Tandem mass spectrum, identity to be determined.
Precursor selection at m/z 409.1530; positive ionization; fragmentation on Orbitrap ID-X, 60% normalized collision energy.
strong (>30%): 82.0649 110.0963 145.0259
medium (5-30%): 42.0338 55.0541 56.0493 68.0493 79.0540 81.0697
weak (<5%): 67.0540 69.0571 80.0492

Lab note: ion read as [M+H]+, so M = 409.1530 - 1.0073 = 408.1457 Da.
Formula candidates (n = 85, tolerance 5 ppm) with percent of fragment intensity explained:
C11H18F6N8O2 +0.1 ppm, 100%
C21H20F4N2O2 -0.9 ppm, 100%
C22H16N8O +2.5 ppm, 100%
The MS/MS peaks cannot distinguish C21H20F4N2O2 from C22H16N8O. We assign C21H20F4N2O2 (-0.9 ppm error, RDBE 11).
Fragment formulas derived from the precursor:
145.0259 C7H4F3+, loss of C14H17FN2O2
110.0963 C7H12N+, loss of C14H9F4NO2
82.0649 C5H8N+, loss of C16H13F4NO2
81.0697 C6H9+, loss of C15H12F4N2O2
79.0540 C6H7+, loss of C15H14F4N2O2
68.0493 C4H6N+, loss of C17H15F4NO2
56.0493 C3H6N+, loss of C18H15F4NO2
55.0541 C4H7+, loss of C17H14F4N2O2
42.0338 C2H4N+, loss of C19H17F4NO2
Structural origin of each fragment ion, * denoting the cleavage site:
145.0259 *Cc1cc(F)c(F)c(F)c1
110.0963 *C1CN2CCC1CC2
82.0649 *C1CCN(*)CC1
79.0540 *c1cccc(*)c1
Conclusion: Tarafenacin, C21H20F4N2O2, O=C(OC1CN2CCC1CC2)N(Cc1cc(F)c(F)c(F)c1)c1cccc(F)c1.
